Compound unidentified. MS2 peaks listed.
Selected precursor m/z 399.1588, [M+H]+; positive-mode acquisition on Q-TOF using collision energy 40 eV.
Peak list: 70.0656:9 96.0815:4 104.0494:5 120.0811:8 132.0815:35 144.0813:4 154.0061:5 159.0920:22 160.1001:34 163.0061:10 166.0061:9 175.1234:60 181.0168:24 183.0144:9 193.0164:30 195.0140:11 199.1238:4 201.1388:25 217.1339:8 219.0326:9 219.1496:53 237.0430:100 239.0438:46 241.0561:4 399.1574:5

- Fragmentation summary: 237.0430 C11H10ClN2O2+; 219.1496 C13H19N2O+; 175.1234 C11H15N2+
- The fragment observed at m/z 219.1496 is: C13H19N2O+
- Neutral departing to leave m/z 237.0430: C10H14N2
- Which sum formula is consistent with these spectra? C21H23ClN4O2
- Sum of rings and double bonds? 12
- Which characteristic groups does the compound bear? alcohol; tertiary amine; aniline nitrogen; benzene ring; piperazine; pyrimidine; aryl chloride
- Compound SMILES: c1cc2ncn(CC(O)CN3CCN(c4ccccc4)CC3)c(=O)c2cc1Cl
- Identify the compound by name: 6-chloro-3-[2-hydroxy-3-(4-phenylpiperazin-1-yl)propyl]-3,4-dihydroquinazolin-4-one
